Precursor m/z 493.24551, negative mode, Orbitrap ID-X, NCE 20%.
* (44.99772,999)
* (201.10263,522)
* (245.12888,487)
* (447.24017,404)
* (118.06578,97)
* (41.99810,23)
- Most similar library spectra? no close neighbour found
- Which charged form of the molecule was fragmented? [M+HCOO]-
- Formula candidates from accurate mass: C18H33F5N4O3 (+0.1 ppm), C26H32N4O3 (-0.3 ppm), C26H35ClF2N2 (+3.6 ppm), C21H40F4OS2 (+3.7 ppm), C16H33ClF4N8 (+4.5 ppm); 56 CHNOPSFCl formulas within 5 ppm
- What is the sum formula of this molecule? C26H32N4O3
- Assign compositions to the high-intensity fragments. 447.24017 C26H31N4O3-; 245.12888 C14H17N2O2-; 201.10263 C12H13N2O-; 118.06578 C8H8N-
- In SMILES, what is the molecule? CC(NC(=O)N1CC(c2ccccc2)C2COCCC21)c1ccc(NC(=O)NC2CC2)cc1
